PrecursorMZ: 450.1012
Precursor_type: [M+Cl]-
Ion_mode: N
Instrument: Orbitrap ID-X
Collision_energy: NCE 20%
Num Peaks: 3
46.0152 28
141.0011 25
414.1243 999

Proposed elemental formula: C19H21N5O4S. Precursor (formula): C19H21ClN5O4S-. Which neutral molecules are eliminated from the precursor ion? ClH (hydrogen chloride) to 414.1243. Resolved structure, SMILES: CCC(CS(=O)(=O)c1ccccc1)NC(=O)c1cnn(-c2ccc(=O)[nH]n2)c1C.
